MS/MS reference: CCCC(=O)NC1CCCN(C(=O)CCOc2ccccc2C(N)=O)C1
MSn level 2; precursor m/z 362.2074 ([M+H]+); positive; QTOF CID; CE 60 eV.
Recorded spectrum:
| Ion m/z | INTENSITY |
| ---: | ---: |
| 84.0813 | 100 |
| 91.0546 | 5 |
| 121.0289 | 22 |
| 137.1074 | 5 |
| 138.0921 | 6 |
| 147.0443 | 15 |
| 154.1233 | 78 |
Ion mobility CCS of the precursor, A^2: 182.6
